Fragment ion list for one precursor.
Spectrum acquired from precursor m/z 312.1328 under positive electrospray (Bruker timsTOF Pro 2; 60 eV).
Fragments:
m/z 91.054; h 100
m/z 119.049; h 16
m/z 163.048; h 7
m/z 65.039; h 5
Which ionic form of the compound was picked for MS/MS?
[M+H]+
Which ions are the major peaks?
163.048 C6H6F3N2+, 119.049 C8H7O+, 91.054 C7H7+
So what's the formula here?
C15H16F3N3O
Present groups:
amide; benzene ring; imidazole; trifluoromethyl
Identify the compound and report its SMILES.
Cc1cccc(C(=O)N(C)Cc2nccn2CC(F)(F)F)c1
